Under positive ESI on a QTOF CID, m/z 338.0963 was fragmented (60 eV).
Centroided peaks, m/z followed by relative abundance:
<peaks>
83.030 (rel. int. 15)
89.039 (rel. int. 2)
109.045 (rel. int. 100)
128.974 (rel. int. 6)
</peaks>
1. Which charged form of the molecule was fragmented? [M+H]+
2. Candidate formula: C17H17ClFNO3
3. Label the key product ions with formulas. 109.045 C7H6F+
4. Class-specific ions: 109.045 = fluorobenzyl
5. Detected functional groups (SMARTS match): amide; benzene ring; furan; aryl fluoride; aryl chloride
6. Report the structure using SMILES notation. O=C(c1ccoc1Cl)N(Cc1ccc(F)cc1)C1CCOCC1
